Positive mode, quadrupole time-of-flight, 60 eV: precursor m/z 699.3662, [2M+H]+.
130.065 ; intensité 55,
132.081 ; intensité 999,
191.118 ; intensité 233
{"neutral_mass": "349.1790", "formula": "C21H23N3O2", "precursor_ion": "C42H47N6O4+", "fragments": "191.118 C11H15N2O+, 132.081 C9H10N+, 130.065 C9H8N+", "rdbe": "12", "groups": "amide; secondary amine; benzene ring", "smiles": "O=C(C)N1CCCc2cc(NC(=O)C3Cc4ccccc4CN3)ccc21"}
